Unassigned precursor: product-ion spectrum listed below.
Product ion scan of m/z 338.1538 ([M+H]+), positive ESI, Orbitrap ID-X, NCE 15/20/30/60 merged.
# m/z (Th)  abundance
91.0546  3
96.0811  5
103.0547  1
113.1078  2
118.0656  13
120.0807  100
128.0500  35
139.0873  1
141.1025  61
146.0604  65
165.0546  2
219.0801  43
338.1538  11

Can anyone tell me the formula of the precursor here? C16H24N3O3S+. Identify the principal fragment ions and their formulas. 146.0604 C9H8NO+, 141.1025 C7H13N2O+, 128.0500 C9H6N+, 120.0807 C8H10N+, 118.0656 C8H8N+. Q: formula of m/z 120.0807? C8H10N+. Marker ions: 91.0546 = benzyl/tropylium. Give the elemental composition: C16H23N3O3S. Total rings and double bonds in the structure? 7. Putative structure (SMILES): CS(=O)(=O)NCC1CCCCN1C(=O)N1CCc2ccccc21.
